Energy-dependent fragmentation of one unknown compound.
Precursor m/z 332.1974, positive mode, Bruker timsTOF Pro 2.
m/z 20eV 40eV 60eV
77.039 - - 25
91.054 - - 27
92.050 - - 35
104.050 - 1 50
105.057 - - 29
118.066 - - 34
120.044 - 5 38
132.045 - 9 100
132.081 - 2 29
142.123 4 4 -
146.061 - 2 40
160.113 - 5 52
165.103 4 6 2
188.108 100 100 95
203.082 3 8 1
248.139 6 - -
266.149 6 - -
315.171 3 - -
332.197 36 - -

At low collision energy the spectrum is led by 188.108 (C12H14NO+); at high energy, 132.045 (C8H6NO+) takes over.
Ionized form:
[M+H]+
Key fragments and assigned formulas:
188.108 C12H14NO+, 160.113 C11H14N+, 146.061 C9H8NO+, 132.081 C9H10N+, 132.045 C8H6NO+, 120.044 C7H6NO+, 118.066 C8H8N+, 105.057 C7H7N+
Determine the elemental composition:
C18H25N3O3
Top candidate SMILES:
COC1CC(C(N)=O)N(C(=O)c2ccc(N3CCCCC3)cc2)C1
Assigned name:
(2S,4S)-4-methoxy-1-[4-(piperidin-1-yl)benzoyl]pyrrolidine-2-carboxamide
